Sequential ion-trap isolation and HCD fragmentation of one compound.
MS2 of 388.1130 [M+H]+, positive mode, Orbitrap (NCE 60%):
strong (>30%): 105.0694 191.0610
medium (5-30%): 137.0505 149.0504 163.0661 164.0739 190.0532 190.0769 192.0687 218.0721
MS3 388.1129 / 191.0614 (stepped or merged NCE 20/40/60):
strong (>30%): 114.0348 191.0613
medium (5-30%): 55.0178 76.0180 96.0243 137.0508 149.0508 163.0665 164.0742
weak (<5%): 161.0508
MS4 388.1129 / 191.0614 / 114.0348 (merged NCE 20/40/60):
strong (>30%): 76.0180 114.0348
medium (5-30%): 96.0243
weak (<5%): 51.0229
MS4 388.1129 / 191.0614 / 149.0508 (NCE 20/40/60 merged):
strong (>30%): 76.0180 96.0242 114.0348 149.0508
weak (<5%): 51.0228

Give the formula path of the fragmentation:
C19H19FN3O3S+, minus C9H11NO2S gives C10H8FN2O+, minus C2H2O gives C8H6FN2+
Elemental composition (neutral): C19H18FN3O3S. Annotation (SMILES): Cc1cccc(CS(=O)(=O)N2CCc3nc4ccc(F)cn4c(=O)c3C2)c1.
